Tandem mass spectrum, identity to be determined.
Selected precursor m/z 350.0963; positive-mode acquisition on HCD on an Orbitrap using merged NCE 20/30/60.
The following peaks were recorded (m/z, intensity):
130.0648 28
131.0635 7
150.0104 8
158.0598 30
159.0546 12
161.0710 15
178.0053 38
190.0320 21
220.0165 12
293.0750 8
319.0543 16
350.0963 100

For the [M+H]+ case the neutral comes to 350.0963 - 1.0073 = 349.0890 Da.
49 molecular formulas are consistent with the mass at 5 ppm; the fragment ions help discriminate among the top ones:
C11H17ClFN7OS +0.7 ppm, 100%
C19H15N3O2S +1.5 ppm, 100%
C16H16FN3O3S -1.8 ppm, 100%
C9H13F2N9O2S +2.7 ppm, 100%
C9H16FN9OS2 -3.7 ppm, 100%
Parsimony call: C19H15N3O2S (+1.5 ppm, RDBE 14) beats C16H16FN3O3S, which covers the fragments equally but needs more heteroatom kinds.
Proposed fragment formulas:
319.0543 C18H11N2O2S+, loss of CH5N
190.0320 C10H8NOS+, loss of C9H8N2O
161.0710 C9H9N2O+, loss of C10H7NOS
159.0546 C9H7N2O+, loss of C10H9NOS
158.0598 C10H8NO+, loss of C9H8N2OS
130.0648 C9H8N+, loss of C10H8N2O2S
This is 3-methyl-2-{[(2-oxo-1,2-dihydro-4-quinolinyl)methyl]sulfanyl}-4(3H)-quinazolinone (C19H15N3O2S): Cn1c(SCc2cc(=O)[nH]c3ccccc23)nc2ccccc2c1=O
